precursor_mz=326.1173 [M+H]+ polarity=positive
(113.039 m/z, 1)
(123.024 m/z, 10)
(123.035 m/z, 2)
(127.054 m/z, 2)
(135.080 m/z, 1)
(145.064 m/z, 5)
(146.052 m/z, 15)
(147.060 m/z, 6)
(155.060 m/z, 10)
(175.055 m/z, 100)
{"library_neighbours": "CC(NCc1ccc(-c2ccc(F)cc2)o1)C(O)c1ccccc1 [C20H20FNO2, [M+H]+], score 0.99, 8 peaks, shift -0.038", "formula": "C19H16FNO3", "fragments": "175.055 C11H8FO+, 147.060 C10H8F+, 146.052 C10H7F+, 145.064 C10H9O+", "smiles": "O=C(O)c1ccc(CNCc2ccc(-c3ccccc3F)o2)cc1", "instrument": "Orbitrap ID-X", "collision_energy": "merged NCE 20/30/60"}
